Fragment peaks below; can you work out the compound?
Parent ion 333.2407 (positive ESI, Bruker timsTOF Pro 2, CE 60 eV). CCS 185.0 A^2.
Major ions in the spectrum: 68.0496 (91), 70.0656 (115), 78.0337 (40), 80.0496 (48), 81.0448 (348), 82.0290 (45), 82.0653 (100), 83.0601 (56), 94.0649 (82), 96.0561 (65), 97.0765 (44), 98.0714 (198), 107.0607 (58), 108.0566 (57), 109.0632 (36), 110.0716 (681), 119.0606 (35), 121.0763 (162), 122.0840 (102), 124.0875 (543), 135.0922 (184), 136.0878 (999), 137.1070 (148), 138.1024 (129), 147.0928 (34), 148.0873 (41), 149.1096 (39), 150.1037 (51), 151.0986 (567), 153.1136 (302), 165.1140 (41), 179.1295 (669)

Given [M+H]+, one obtains M = 333.2407 - 1.0073 = 332.2334 Da.
At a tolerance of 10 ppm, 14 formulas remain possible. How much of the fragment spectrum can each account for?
C14H29FN6O2 -0.5 ppm, 54%
C15H33N4O2P -2.1 ppm, 52%
C17H28N6O +2.9 ppm, 99%
C14H32N6OS -7.2 ppm, 51%
Best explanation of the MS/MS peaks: C17H28N6O (+2.9 ppm, RDBE 7).
Key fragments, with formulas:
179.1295 C9H15N4+, loss of C8H14N2O
153.1136 C7H13N4+, loss of C10H16N2O
151.0986 C7H11N4+, loss of C10H18N2O
136.0878 C7H10N3+, loss of C10H19N3O
135.0922 C8H11N2+, loss of C9H18N4O
124.0875 C6H10N3+, loss of C11H19N3O
110.0716 C5H8N3+, loss of C12H21N3O
98.0714 C4H8N3+, loss of C13H21N3O
81.0448 C4H5N2+, loss of C13H24N4O
Proposed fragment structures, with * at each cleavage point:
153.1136 *N1CCn2c(CC)nnc2C1
151.0986 *N1CCn2c(CC)nnc2C1
136.0878 *CCn1c(C*)nnc1CC
98.0714 *c1nnc(CC)n1*
We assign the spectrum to N-(cyclopentylmethyl)-3-{3-ethyl-5H,6H,7H,8H-[1,2,4]triazolo[4,3-a]pyrazin-7-yl}azetidine-1-carboxamide, formula C17H28N6O, SMILES CCc1nnc2n1CCN(C1CN(C(=O)NCC3CCCC3)C1)C2.
